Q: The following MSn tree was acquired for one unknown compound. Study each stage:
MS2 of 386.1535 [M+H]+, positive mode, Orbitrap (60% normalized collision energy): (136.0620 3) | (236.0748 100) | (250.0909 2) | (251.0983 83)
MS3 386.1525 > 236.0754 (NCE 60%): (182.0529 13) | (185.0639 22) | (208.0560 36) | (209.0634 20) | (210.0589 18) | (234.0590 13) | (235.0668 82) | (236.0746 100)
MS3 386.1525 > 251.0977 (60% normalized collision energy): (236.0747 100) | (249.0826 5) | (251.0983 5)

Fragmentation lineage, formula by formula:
C21H17FN7+ -(C6H8N5)-> C15H9FN2+
C21H17FN7+ -(C5H5N5)-> C16H12FN2+
Formula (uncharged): C21H16FN7
Please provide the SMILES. CC(Nc1ncnc2nc[nH]c12)c1cc2ccc(F)cc2nc1-c1ccccn1
